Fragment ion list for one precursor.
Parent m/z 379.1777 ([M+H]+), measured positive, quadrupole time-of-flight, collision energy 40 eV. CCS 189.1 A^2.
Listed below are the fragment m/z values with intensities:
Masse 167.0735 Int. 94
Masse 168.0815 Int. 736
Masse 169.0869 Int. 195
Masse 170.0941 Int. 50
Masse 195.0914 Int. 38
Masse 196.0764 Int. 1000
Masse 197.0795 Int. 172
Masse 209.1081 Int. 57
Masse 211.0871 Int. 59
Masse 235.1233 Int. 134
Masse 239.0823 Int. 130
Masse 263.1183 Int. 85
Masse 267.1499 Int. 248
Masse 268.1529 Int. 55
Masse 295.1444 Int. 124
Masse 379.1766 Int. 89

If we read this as [M+H]+, the neutral should be 379.1777 - 1.0073 = 378.1704 Da.
Q: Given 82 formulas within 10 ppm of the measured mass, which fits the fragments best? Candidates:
C14H22N10OS +1.4 ppm, 100%
C12H24FN8O3P +3.0 ppm, 100%
C21H22N4O3 +3.3 ppm, 100%
C11H20F2N10O3 +4.3 ppm, 100%
Fragment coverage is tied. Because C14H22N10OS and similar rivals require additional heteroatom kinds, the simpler C21H22N4O3 is chosen (+3.3 ppm; RDBE 13).
Annotated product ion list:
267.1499 C17H19N2O+, loss of C4H4N2O2
239.0823 C14H11N2O2+, loss of C7H12N2O
235.1233 C16H15N2+, loss of C5H8N2O3
196.0764 C13H10NO+, loss of C8H13N3O2
168.0815 C12H10N+, loss of C9H13N3O3
Q: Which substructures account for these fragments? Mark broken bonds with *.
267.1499 *C1CC(*)N(C(=O)c2cc(C3CC3)nc3ccccc23)C1
196.0764 *C(=O)c1cc(C2CC2)nc2ccccc12
168.0815 *c1cc(C2CC2)nc2ccccc12
Top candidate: 2-cyclopropyl-4-[(2R,4R)-4-methoxy-2-(5-methyl-1,3,4-oxadiazol-2-yl)pyrrolidine-1-carbonyl]quinoline, C21H22N4O3, SMILES COC1CC(c2nnc(C)o2)N(C(=O)c2cc(C3CC3)nc3ccccc23)C1
